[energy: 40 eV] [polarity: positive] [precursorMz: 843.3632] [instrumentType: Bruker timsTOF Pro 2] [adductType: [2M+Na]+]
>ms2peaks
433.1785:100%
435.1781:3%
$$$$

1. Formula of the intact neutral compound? C20H30N2O5S
2. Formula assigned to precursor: C40H60N4NaO10S2+
